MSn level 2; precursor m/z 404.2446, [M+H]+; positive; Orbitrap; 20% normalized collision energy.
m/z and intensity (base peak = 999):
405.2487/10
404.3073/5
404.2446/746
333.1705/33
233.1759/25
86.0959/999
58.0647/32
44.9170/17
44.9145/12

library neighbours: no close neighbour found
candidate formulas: C24H29N5O (+0.3 ppm), C16H30F5N5O (+0.7 ppm), C21H35F2NO2S (+4.1 ppm), C20H37NO5S (-4.8 ppm); 27 CHNOPSFCl formulas within 5 ppm
formula: C24H29N5O
precursor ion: C24H30N5O+
fragments: 333.1705 C20H21N4O+; 86.0959 C5H12N+; 58.0647 C3H8N+
diagnostic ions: 58.0647 = dimethyliminium
smiles: Cc1nc2cc(NC(=O)CCc3c[nH]c4ccccc34)ccc2n1CCCN(C)C
